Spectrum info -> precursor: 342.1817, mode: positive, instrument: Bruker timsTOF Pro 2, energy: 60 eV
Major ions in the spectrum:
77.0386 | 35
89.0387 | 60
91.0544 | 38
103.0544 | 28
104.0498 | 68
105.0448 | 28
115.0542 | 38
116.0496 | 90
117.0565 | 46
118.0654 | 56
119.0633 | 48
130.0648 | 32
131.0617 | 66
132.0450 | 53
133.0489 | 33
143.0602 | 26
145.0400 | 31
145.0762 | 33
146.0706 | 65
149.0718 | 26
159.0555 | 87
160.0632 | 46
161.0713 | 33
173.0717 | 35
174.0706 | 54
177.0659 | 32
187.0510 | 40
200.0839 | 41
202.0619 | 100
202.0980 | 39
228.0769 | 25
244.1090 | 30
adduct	[M+H]+
formula	C19H23N3O3
smiles	Cc1noc2nc(C3CC3)cc(C(=O)N3CCOC4CCCCC43)c12
name	4-{6-cyclopropyl-3-methyl-[1,2]oxazolo[5,4-b]pyridine-4-carbonyl}-octahydro-2H-1,4-benzoxazine
